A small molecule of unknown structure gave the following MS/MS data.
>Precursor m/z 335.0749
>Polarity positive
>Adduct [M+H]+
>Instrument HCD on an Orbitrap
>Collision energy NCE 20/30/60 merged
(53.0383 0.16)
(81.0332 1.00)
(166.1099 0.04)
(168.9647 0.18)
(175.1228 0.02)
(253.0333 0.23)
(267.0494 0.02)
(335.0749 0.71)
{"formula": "C16H19BrN2O", "groups": "tertiary amine; benzene ring; piperazine; furan; aryl bromide", "smiles": "Brc1ccccc1CN1CCN(Cc2ccco2)CC1"}
